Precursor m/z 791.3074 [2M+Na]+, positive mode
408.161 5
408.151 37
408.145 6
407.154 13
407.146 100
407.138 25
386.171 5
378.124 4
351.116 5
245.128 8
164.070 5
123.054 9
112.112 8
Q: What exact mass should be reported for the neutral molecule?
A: 384.1573
Q: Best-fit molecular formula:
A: C18H20F4N4O
Q: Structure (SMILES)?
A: CC1(CN)CCN(C(=O)c2cnn(-c3ccccc3F)c2C(F)(F)F)CC1
Q: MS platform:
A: Bruker timsTOF Pro 2
Q: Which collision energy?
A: 60 eV
Q: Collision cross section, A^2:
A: 279.6
